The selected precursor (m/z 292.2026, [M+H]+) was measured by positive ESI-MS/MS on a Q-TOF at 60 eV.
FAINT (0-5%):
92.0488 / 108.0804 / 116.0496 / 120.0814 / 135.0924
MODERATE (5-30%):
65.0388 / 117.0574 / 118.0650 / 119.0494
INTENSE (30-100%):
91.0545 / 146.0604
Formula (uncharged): C16H25N3O2
Identify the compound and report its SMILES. CCC(C)(C)NC(=O)CNc1cccc(C)c1C(=O)NC
